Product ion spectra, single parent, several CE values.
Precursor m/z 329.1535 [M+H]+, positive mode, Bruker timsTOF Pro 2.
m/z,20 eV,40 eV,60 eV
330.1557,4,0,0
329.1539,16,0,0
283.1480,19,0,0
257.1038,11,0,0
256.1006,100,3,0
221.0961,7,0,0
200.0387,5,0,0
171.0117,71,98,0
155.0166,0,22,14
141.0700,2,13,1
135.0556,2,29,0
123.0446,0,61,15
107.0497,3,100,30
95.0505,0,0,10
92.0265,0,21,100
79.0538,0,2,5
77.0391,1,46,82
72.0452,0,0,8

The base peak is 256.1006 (C12H18NO3S+) when the collision energy is low and 92.0265 (C6H4O+) when it is high.
FORMULA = C15H24N2O4S
SMILES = O(C)c1ccc(S(=O)(=O)NC(CC(C)C)C(=O)N(C)C)cc1
